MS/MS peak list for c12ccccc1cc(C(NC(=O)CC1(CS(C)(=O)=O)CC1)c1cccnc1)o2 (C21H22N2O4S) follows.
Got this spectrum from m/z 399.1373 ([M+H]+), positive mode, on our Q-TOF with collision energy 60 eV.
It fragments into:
# +++ [30-100%]
180.0818 [C13H10N+]	208.0767 [C14H10NO+]
# ++ [5-30%]
152.0630	153.0702	181.0662	207.0687
# + [0-5%]
178.0663 [C13H8N+]	179.0735
